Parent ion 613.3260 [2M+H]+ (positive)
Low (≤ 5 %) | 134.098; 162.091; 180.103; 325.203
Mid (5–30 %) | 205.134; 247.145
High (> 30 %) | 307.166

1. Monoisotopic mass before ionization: 306.1580
2. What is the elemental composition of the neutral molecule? C16H22N2O4
3. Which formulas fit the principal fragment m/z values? 307.166 C16H23N2O4+; 247.145 C14H19N2O2+; 205.134 C12H17N2O+; 162.091 C10H12NO+
4. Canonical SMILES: O=C(O)CC1COCCN1C(=O)c1ccc(C(C)(C)C)cn1
5. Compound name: 2-[4-(5-tert-butylpyridine-2-carbonyl)morpholin-3-yl]acetic acid
6. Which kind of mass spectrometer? Bruker timsTOF Pro 2
7. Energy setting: stepped 20/40/60 eV
8. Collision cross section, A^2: 241.1
